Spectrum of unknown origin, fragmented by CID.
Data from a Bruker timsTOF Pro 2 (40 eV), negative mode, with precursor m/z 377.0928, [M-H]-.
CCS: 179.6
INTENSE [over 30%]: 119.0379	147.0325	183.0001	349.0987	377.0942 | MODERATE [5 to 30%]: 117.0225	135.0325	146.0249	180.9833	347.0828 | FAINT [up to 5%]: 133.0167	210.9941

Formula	C16H18N4O5S
Smiles	Cn1cc(C2CN(S(=O)(=O)c3ccc4c(c3)NC(=O)CO4)CCO2)cn1
